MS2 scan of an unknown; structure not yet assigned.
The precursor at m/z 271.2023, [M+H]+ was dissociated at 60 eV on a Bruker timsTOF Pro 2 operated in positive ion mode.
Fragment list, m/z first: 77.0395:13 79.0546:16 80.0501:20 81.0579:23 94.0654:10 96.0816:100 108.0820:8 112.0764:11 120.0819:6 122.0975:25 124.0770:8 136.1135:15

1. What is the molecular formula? C14H26N2O3
2. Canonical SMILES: CCOC1CC(CN2CCCC(O)(CC(N)=O)C2)C1
